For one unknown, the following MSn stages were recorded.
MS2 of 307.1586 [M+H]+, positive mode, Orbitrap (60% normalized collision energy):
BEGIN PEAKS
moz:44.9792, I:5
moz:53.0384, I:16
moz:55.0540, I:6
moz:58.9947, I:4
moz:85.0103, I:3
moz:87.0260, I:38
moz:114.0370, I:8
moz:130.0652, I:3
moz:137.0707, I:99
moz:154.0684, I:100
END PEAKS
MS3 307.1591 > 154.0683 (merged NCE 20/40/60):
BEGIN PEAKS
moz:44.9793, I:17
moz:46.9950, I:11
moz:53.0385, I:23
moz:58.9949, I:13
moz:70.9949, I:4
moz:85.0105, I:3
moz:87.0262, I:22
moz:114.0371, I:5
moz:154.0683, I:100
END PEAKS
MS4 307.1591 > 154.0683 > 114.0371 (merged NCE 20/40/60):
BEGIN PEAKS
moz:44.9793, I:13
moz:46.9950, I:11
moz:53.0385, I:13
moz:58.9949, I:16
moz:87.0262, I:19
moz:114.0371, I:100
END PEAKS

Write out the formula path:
C15H23N4OS+ -(C7H11N3O)-> C8H12NS+ -(C3H4)-> C5H8NS+
Question: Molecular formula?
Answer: C15H22N4OS
Question: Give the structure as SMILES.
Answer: Cc1nc(C(C)(C)NC(=O)c2c(C)nn(C)c2C)sc1C
